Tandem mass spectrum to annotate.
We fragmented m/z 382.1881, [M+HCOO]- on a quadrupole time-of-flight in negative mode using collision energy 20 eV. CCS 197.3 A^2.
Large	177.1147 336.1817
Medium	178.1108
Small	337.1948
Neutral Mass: 337.1903
Neutral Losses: CH2O2 (formic acid from the adduct) to 336.1817
Formula: C19H23N5O
Smiles: O=C(NC1Cc2ccccc2C1)N1CCC(Nc2cccnn2)CC1
